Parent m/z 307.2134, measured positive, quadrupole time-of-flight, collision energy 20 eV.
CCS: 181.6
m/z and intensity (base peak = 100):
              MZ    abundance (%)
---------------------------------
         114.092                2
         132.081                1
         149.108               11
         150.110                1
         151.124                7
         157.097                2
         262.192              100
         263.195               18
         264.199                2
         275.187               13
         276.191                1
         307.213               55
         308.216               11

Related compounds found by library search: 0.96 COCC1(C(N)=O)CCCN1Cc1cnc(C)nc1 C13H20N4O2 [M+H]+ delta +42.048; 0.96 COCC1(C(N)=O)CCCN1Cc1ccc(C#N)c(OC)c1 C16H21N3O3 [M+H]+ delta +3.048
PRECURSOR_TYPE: [M+H]+
Chemical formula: C16H26N4O2
Assign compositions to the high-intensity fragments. 275.187 C15H23N4O+; 262.192 C15H24N3O+; 149.108 C9H13N2+
Neutral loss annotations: CH4O (methanol) to 275.187; CH3NO (formamide (or NH3 + CO)) to 262.192
Candidate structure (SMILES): COCC1(C(N)=O)CCCN1Cc1cnc(C(C)(C)C)nc1
